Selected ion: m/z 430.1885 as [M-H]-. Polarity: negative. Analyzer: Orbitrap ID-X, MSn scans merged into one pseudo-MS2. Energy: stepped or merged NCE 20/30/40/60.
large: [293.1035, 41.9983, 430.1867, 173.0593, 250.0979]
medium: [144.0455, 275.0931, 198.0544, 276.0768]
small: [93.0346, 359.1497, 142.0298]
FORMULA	C24H25N5O3
GROUPS	amide; benzene ring; piperidine; pyrazole
SMILES	C=CC(=O)N1CCCC(n2nc(-c3ccc(Oc4ccccc4)cc3)c(C(N)=O)c2N)C1
NAME	Btk inhibitor 2
